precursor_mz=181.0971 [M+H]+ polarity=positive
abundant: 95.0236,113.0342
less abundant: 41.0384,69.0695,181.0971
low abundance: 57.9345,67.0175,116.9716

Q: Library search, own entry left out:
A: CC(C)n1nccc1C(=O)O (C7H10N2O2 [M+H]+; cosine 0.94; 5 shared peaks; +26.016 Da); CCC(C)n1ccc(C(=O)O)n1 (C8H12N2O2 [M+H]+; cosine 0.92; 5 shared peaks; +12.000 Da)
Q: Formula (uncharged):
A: C9H12N2O2
Q: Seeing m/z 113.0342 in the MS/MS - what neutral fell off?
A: C5H8
Q: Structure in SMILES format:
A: c1(C(=O)O)ccnn1C1CCCC1
Q: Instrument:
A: Orbitrap ID-X
Q: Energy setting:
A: merged NCE 15/20/60
